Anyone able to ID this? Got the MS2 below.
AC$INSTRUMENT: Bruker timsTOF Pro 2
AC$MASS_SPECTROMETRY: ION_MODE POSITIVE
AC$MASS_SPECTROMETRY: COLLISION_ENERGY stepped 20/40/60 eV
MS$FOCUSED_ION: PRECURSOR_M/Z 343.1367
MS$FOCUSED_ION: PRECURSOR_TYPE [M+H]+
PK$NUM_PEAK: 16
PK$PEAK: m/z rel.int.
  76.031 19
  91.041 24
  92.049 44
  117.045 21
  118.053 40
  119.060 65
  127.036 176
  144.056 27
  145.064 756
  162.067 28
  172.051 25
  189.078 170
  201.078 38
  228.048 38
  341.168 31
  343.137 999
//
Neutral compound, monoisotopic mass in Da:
342.1292
Precursor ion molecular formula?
C18H17F2N4O+
Which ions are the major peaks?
201.078 C10H9N4O+, 189.078 C9H9N4O+, 145.064 C10H9O+, 127.036 C7H5F2+, 92.049 C6H6N+
State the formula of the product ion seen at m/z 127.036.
C7H5F2+
Name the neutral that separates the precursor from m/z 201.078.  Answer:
C8H8F2
Q: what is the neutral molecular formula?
C18H16F2N4O
Calc. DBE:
12
What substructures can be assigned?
amide, benzene ring, aryl fluoride
SMILES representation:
CC(Cc1c(F)cccc1F)NC(=O)c1cccc(-n2cncn2)c1
